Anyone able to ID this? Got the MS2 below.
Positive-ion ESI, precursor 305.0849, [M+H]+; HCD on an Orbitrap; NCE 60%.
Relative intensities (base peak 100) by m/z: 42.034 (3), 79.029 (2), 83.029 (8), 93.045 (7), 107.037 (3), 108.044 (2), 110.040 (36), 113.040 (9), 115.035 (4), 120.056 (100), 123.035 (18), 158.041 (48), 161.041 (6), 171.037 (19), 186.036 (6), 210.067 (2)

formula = C14H10F2N4O2
smiles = c1(C(=O)Nc2cccc(OC(F)F)c2)ccc2nccn2n1
